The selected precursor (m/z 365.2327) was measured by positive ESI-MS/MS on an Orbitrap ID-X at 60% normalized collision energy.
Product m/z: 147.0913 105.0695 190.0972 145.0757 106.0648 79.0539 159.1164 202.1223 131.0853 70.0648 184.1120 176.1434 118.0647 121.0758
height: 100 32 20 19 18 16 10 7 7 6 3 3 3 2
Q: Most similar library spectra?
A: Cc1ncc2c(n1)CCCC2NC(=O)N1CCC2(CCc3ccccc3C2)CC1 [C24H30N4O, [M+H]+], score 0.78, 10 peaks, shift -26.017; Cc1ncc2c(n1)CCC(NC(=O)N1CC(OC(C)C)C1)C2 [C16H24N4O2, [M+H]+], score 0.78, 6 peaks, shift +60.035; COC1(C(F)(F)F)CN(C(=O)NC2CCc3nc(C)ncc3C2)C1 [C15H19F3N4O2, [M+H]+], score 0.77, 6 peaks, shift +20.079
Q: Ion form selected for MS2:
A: [M+H]+
Q: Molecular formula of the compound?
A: C22H28N4O
Q: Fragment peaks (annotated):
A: 202.1223 C13H16NO+, 190.0972 C10H12N3O+, 159.1164 C12H15+, 147.0913 C9H11N2+, 145.0757 C9H9N2+, 106.0648 C7H8N+, 105.0695 C8H9+, 79.0539 C6H7+
Q: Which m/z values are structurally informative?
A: 70.0648 = pyrrolinium (proline/pyrrolidine immonium)
Q: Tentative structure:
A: Cc1ccc(CC2CCCN2C(=O)NC2CCCc3nc(C)ncc32)cc1
